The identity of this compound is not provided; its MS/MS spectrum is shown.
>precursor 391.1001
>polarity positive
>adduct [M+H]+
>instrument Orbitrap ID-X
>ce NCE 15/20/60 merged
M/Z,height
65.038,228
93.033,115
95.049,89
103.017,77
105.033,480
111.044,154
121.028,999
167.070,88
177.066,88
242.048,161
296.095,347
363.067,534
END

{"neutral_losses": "C2H4 (ethylene) to 363.067", "formula": "C15H22N2O6S2", "smiles": "CCOC(=O)c1cccc(S(=O)(=O)N2CCCC(NS(C)(=O)=O)C2)c1"}
